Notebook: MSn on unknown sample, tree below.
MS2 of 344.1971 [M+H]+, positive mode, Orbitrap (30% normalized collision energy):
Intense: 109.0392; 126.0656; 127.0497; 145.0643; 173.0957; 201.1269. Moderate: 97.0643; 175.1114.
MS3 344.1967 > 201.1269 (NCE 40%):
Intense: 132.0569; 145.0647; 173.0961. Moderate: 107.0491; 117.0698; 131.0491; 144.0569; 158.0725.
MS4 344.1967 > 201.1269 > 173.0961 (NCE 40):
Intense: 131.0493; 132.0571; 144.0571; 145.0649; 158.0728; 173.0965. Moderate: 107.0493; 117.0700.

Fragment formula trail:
C19H26N3O3+ -(C5H9N3O2)-> C14H17O+ -(C2H4)-> C12H13O+
{"formula": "C19H25N3O3", "name": "N-{[4-(4-ethoxyphenyl)oxan-4-yl]methyl}-1-methyl-1H-pyrazole-3-carboxamide", "smiles": "c1cc(C(=O)NCC2(c3ccc(OCC)cc3)CCOCC2)nn1C"}
